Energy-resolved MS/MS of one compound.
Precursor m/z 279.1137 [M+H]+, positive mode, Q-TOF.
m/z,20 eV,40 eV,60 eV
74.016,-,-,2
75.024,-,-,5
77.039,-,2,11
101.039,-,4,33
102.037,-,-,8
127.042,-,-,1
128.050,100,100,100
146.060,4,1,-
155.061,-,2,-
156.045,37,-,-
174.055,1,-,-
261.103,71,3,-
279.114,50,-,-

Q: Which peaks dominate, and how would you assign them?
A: 261.103 C17H13N2O+, 156.045 C10H6NO+, 128.050 C9H6N+, 77.039 C6H5+
Q: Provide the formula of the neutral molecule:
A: C17H14N2O2
Q: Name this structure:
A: N-(3-hydroxy-4-methylphenyl)isoquinoline-1-carboxamide
Q: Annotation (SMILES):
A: Cc1ccc(NC(=O)c2nccc3ccccc23)cc1O
